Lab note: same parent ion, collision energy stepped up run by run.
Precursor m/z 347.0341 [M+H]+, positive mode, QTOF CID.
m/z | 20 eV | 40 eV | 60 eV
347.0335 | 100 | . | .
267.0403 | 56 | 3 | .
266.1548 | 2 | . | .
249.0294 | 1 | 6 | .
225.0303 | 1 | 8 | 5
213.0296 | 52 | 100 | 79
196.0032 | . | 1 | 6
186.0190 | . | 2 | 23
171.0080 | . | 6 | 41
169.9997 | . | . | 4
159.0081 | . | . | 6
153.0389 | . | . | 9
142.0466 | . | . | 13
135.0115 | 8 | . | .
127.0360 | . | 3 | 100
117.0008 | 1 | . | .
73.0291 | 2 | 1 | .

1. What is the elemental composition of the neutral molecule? C13H12F2N2O3S2
2. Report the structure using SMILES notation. CS(=O)(=O)CCC(=O)Nc1nc(-c2ccc(F)c(F)c2)cs1
